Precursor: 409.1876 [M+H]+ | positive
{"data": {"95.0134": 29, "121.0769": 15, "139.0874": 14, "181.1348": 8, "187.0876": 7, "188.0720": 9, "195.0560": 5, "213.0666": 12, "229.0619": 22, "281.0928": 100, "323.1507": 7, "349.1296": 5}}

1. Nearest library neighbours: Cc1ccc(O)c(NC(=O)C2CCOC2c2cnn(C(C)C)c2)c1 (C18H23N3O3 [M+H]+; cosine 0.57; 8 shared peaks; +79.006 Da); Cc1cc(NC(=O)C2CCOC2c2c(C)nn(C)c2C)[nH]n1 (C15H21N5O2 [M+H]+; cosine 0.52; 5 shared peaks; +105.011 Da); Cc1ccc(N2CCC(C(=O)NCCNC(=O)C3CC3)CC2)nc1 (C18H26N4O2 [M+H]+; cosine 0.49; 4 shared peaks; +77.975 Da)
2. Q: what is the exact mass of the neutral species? 408.1798
3. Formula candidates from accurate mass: C21H32Cl2F2O (+1.2 ppm), C22H24N4O4 (+1.4 ppm), C21H29ClN2O4 (-3.1 ppm), C17H24F4N4O3 (+4.6 ppm), C18H26FN6O2P (-8.7 ppm); 125 CHNOPSFCl formulas within 10 ppm
4. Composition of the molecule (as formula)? C22H24N4O4
5. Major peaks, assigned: 281.0928 C16H13N2O3+, 229.0619 C12H9N2O3+, 95.0134 C5H3O2+
6. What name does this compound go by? N-{3-[(2S,3S)-2-[1-(propan-2-yl)-1H-pyrazol-4-yl]oxolane-3-amido]phenyl}furan-3-carboxamide
7. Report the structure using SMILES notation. CC(C)n1cc(C2OCCC2C(=O)Nc2cccc(NC(=O)c3ccoc3)c2)cn1
8. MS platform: Bruker timsTOF Pro 2
9. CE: 40 eV
10. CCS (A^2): 195.0
